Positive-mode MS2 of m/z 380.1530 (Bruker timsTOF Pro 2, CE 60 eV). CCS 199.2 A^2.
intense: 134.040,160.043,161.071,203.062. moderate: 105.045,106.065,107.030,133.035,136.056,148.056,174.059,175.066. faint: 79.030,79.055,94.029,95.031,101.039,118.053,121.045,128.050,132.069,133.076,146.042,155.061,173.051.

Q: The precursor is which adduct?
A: [M+H]+
Q: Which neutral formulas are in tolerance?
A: C20H18FN5O2 (+3.4 ppm), C12H25ClF3N5OS (+9.7 ppm), C22H21NO5 (+9.9 ppm); 93 CHNOPSFCl formulas within 10 ppm
Q: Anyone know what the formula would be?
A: C20H18FN5O2
Q: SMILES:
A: N(C(=O)c1cc(C)n(-c2ccc(F)cc2)n1)c1ccc(N2CCCC2=O)cn1
